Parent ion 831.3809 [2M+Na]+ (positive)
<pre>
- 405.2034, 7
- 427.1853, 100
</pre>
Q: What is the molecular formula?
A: C22H24N6O2
Q: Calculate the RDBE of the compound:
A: 14
Q: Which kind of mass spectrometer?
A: Bruker timsTOF Pro 2
Q: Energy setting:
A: stepped 20/40/60 eV
Q: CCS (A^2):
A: 274.9
